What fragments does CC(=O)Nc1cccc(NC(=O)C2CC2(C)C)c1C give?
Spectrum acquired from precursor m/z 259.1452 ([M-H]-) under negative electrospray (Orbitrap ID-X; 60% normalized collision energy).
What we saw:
#MZ	norm. int.
41.0029	6
41.9981	4
121.0767	100
130.0535	2
144.0687	3
145.0767	40
147.0560	14
163.0872	8
